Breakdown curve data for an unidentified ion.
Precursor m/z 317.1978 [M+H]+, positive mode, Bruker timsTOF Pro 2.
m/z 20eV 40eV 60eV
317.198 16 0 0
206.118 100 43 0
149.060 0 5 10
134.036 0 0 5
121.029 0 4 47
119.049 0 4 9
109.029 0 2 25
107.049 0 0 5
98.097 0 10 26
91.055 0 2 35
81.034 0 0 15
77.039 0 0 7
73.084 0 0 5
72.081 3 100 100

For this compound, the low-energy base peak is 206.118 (C12H16NO2+) and the high-energy base peak is 72.081 (C4H10N+).
{"fragments": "206.118 C12H16NO2+; 149.060 C9H9O2+; 121.029 C7H5O2+; 109.029 C6H5O2+; 98.097 C6H12N+; 91.055 C7H7+; 81.034 C5H5O+; 72.081 C4H10N+", "formula": "C17H24N4O2", "smiles": "CCN(Cc1nnc(C)n1CC)CC1COc2ccccc2O1"}
